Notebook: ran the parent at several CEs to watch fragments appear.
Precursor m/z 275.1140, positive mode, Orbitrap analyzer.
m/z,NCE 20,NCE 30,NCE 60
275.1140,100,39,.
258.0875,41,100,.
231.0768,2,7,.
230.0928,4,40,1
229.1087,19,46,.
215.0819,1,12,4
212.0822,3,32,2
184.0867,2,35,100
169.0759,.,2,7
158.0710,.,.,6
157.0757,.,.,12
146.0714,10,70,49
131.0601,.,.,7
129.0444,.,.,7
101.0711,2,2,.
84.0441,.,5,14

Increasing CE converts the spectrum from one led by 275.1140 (C13H15N4O3+) to one led by 184.0867 (C11H10N3+).
adduct	[M+H]+
formula	C13H14N4O3
smiles	NC(=O)CCC(Nc1ncnc2ccccc12)C(=O)O
